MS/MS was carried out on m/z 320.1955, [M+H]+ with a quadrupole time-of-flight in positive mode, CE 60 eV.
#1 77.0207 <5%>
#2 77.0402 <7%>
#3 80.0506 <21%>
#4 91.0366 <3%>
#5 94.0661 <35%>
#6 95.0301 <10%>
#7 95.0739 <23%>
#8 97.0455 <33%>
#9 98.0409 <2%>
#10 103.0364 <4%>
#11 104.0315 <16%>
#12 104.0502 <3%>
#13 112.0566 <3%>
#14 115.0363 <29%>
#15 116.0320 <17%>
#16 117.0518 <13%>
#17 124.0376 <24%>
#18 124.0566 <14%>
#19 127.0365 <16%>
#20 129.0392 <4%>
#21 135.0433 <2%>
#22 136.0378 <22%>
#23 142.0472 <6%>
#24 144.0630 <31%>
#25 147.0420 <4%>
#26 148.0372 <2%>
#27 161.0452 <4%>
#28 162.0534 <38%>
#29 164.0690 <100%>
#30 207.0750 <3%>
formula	C15H24F3N3O
fragments	164.0690 C7H9F3N+, 162.0534 C7H7F3N+, 136.0378 C5H5F3N+, 124.0376 C4H5F3N+, 117.0518 C6H7F2+, 104.0315 C4H4F2N+, 95.0739 C6H9N+, 77.0207 C3H3F2+
smiles	CC1(C)CN(C(=O)NCC23CNCC2(C(F)(F)F)C3)C1(C)C
